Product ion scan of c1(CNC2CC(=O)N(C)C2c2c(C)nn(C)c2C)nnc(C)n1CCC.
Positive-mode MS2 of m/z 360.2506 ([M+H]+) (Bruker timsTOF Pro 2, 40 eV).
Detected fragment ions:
84.056[36]
111.080[20]
112.064[9]
123.092[40]
124.087[12]
125.072[31]
126.103[100]
138.103[67]
140.119[8]
176.119[16]
177.078[25]
178.134[20]
204.114[12]
206.129[27]
219.125[34]
250.167[25]
